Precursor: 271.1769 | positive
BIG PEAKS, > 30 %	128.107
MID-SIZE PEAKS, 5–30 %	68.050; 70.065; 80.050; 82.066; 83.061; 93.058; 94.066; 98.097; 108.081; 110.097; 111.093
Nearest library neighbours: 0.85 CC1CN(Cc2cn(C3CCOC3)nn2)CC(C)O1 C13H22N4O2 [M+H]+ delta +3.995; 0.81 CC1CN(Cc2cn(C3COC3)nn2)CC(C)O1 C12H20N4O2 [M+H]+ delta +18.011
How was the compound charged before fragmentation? [M+H]+
What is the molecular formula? C12H22N4O3
Translate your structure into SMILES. CC1CN(Cc2cn(CC(O)CO)nn2)CC(C)O1
Instrument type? Bruker timsTOF Pro 2
Energy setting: 40 eV
CCS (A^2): 168.0
